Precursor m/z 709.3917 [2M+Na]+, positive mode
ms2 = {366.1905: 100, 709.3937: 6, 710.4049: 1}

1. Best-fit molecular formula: C18H25N5O2
2. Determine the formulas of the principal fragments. 366.1905 C18H25N5NaO2+
3. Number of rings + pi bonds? 9
4. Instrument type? Bruker timsTOF Pro 2
5. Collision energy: 20 eV
6. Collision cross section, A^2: 264.5
